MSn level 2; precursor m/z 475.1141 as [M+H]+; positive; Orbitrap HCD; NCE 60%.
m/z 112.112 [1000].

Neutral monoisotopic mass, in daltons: 474.1067. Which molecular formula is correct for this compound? C22H24BrFN4O2. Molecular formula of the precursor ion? C22H25BrFN4O2+. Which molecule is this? Vandetanib. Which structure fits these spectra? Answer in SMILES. COc1cc2c(Nc3ccc(Br)cc3F)ncnc2cc1OCC1CCN(C)CC1.
